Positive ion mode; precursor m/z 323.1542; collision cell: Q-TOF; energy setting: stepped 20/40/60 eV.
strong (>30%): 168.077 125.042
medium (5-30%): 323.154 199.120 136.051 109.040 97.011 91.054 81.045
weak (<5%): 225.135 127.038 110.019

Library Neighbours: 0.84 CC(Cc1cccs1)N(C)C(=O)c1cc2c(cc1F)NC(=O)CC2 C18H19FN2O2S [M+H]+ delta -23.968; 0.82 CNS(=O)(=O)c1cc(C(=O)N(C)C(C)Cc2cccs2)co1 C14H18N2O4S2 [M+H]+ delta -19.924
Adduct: [M+H]+
Candidate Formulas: C15H22N4O2S (+1.8 ppm), C13H24FN2O4P (+3.6 ppm), C12H26N4O2S2 (-8.7 ppm); 37 CHNOPSFCl formulas within 10 ppm
Formula: C15H22N4O2S
Smiles: COCCn1cc(NC(=O)N(C)C(C)c2ccc(C)s2)cn1
